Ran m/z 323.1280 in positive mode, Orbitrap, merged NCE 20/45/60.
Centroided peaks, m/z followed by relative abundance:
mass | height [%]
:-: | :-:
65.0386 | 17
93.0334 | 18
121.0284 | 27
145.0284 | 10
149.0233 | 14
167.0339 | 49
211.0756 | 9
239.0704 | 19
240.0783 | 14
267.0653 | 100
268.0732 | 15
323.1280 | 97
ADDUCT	[M+H]+
NEUTRAL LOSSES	C4H8 (butene) to 267.0653
FORMULA	C20H18O4
SMILES	CC(C)=CCc1cc2c(=O)cc(-c3ccc(O)cc3)oc2cc1O
NAME	Licoflavone A
